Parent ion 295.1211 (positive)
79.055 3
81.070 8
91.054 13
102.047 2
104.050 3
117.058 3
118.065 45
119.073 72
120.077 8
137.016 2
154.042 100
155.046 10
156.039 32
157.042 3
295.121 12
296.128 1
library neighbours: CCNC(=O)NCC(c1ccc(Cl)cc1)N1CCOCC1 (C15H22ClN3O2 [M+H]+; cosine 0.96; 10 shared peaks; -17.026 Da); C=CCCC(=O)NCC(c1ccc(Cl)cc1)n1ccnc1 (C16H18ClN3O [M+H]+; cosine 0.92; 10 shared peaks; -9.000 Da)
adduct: [M+H-CH3OH]+
candidate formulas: C11H20F2N4O5 (-0.4 ppm), C16H23ClN2O3 (+1.0 ppm), C11H23FN4O4S (-7.3 ppm); 44 CHNOPSFCl formulas within 10 ppm
formula: C16H23ClN2O3
diagnostic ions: 91.054 = benzyl/tropylium
rdbe: 6
smiles: COC(CNC(=O)NC1CCC(O)CC1)c1ccc(Cl)cc1
instrument: Bruker timsTOF Pro 2
collision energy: stepped 20/40/60 eV
ccs: 176.0
